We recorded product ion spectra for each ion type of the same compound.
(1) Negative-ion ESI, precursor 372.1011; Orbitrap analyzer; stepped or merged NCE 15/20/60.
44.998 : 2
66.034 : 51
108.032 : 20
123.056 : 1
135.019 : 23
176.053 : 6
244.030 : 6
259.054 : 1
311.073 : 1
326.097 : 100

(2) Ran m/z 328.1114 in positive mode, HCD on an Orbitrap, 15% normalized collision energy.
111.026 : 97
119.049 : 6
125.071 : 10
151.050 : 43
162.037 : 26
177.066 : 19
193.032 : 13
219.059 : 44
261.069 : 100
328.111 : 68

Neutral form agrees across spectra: 327.1029 from 372.1011 as [M+HCOO]-, 327.1041 from 328.1114 as [M+H]+.
Proposed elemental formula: C17H17N3O2S. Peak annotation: from the [M+HCOO]- precursor, 326.097 C17H16N3O2S-; 244.030 C12H8N2O2S-; 135.019 C6H3N2O2-; 108.032 C5H4N2O-; 66.034 C4H4N-. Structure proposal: COc1ccc(NC(=O)CC(c2ccsc2)n2cccc2)cn1.
